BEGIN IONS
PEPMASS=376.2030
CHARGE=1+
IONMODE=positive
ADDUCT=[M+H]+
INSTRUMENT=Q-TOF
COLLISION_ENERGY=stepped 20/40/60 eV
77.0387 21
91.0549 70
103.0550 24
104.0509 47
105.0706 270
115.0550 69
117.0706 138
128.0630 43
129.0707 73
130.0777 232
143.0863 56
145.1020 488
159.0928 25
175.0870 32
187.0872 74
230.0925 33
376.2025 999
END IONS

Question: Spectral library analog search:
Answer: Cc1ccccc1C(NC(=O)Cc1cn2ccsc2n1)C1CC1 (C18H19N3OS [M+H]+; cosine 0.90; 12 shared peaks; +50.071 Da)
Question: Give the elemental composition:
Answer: C23H25N3O2
Question: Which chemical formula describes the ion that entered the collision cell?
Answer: C23H26N3O2+
Question: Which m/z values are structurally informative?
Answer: 91.0549 = benzyl/tropylium
Question: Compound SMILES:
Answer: Cc1ccc(C(C(=O)NCc2cc(=O)n(-c3ccccc3)n2C)C2CC2)cc1
